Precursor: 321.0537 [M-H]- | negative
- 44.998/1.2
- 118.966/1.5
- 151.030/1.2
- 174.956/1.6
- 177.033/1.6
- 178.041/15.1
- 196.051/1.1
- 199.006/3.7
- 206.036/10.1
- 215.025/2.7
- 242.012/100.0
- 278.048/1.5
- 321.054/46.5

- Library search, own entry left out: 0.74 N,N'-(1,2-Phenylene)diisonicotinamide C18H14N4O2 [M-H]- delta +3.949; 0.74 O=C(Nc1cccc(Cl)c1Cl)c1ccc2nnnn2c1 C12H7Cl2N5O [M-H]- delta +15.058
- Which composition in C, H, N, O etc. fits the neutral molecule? C17H11ClN4O
- Annotated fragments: 242.012 C12H5ClN3O-, 206.036 C12H4N3O-, 178.041 C11H4N3-
- Compound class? Indoles and derivatives / Pyridoindoles
- Functional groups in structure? amide; benzene ring; pyridine; indole; aryl chloride
- Please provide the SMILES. O=C(Nc1cc(Cl)cc2c1[nH]c1cnccc12)c1cccnc1
- Which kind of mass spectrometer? Orbitrap ID-X, MSn scans merged into one pseudo-MS2
- Collision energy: merged NCE 20/40/45/60
